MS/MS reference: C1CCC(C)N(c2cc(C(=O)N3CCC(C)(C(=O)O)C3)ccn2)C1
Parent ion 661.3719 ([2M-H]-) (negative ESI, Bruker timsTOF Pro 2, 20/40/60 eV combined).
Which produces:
330.1824 (999) = C18H24N3O3-
286.1924 (227) = C17H24N3O-
175.1239 (42) = C11H15N2-
Collision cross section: 264.1
